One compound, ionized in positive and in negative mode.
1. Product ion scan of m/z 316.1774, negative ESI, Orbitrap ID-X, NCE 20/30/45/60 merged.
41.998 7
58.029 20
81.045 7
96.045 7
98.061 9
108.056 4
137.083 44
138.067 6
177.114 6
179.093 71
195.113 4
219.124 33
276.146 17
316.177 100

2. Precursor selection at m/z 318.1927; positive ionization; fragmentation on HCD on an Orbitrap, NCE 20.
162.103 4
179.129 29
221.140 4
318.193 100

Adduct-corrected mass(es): 317.1847 from 316.1774 as [M-H]-; 317.1854 from 318.1927 as [M+H]+.
{"formula": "C16H23N5O2", "fragments": "from the [M-H]- precursor, 276.146 C13H18N5O2-, 219.124 C11H15N4O-, 179.093 C8H11N4O-, 137.083 C6H9N4-, 58.029 C2H4NO-", "smiles": "O=C(CC1CCCC(=O)N1)NCc1nnc(C2CC2)n1C1CC1", "name": "N-[(4,5-dicyclopropyl-4H-1,2,4-triazol-3-yl)methyl]-2-(6-oxopiperidin-2-yl)acetamide"}
